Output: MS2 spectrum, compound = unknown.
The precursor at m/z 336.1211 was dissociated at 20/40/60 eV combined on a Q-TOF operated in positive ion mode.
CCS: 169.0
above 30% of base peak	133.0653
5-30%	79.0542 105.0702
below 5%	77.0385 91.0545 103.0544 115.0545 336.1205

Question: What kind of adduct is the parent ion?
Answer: [M+H]+
Question: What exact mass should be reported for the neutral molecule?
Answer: 335.1133
Question: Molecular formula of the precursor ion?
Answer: C18H17F3NO2+
Question: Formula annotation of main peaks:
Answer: 133.0653 C9H9O+, 105.0702 C8H9+, 79.0542 C6H7+
Question: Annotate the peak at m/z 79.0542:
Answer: C6H7+
Question: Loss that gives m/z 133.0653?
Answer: C9H8F3NO
Question: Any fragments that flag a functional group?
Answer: 91.0545 = benzyl/tropylium, 77.0385 = phenyl
Question: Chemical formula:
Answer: C18H16F3NO2
Question: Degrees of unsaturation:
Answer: 10
Question: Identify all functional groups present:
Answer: amide; benzene ring; trifluoromethyl
Question: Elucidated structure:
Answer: O=C(CC1OCCc2ccccc21)Nc1ccccc1C(F)(F)F
